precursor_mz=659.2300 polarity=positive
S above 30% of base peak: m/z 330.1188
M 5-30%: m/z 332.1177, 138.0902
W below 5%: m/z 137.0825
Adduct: [2M+H]+
Formula: C16H16FN5S
Precursor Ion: C32H33F2N10S2+
Groups: tertiary amine; benzene ring; thiazole; aryl fluoride
Smiles: Cc1nnc2n1CCN(Cc1csc(-c3ccc(F)cc3)n1)C2
Instrument: Bruker timsTOF Pro 2
Collision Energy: 40 eV
Ccs: 237.4
